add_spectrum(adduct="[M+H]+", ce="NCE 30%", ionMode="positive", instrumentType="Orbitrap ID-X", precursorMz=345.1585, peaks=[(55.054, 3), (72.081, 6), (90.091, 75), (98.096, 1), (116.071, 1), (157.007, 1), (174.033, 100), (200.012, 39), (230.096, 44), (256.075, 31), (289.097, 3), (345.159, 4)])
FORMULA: C14H24N4O4S
GROUPS: alcohol; sulfonamide; urea; pyridine
SMILES: CCC(CO)NC(=O)Nc1ccc(S(=O)(=O)NC(C)(C)C)cn1
